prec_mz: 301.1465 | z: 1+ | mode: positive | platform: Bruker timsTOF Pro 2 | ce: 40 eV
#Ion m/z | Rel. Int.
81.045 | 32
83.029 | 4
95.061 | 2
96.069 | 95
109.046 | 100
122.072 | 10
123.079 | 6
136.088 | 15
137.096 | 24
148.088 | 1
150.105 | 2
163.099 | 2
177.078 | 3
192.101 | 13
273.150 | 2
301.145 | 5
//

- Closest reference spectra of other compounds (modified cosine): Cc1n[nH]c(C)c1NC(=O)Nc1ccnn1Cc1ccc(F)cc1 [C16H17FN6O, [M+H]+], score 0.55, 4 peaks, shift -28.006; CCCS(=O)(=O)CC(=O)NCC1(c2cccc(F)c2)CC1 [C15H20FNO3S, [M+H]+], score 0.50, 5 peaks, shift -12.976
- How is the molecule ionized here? [M+H]+
- So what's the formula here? C16H17FN4O
- Fragmentation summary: 192.101 C9H12N4O+, 177.078 C8H9N4O+, 109.046 C7H6F+, 96.069 C5H8N2+, 81.045 C4H5N2+
- What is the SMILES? N(C(=O)N(CC#C)Cc1ccc(F)cc1)c1cc(C)nn1C
